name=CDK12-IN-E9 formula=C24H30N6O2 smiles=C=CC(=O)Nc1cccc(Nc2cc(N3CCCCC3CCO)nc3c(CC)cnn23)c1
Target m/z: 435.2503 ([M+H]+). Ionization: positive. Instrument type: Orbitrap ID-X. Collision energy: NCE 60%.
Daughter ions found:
{"peak_mz": [55.018,55.054,67.054,84.081,93.045,93.070,95.085,134.071,161.071,164.071,187.087,194.072,212.082,214.098,252.125,279.125,306.136,307.131,308.151,335.162],
 "relInt": [31,13,45,14,15,9,36,28,10,9,12,9,49,60,40,22,100,24,9,15],
 "label": ["C3H3O+","C4H7+","C5H7+","C5H10N+","","C7H9+","C7H11+","","C9H9N2O+","","","","C12H10N3O+","C12H12N3O+","C14H14N5+","","C17H16N5O+","C16H15N6O+","C17H18N5O+","C18H19N6O+"]}
